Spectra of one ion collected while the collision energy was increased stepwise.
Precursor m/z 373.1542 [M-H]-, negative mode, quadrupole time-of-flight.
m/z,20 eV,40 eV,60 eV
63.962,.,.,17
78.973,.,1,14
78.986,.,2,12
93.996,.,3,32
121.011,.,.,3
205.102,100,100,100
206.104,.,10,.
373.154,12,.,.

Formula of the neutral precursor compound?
C15H26N4O5S
Canonical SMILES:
CS(=O)(=O)NCCC1CCCCN1C(=O)NCCN1C(=O)CCC1=O
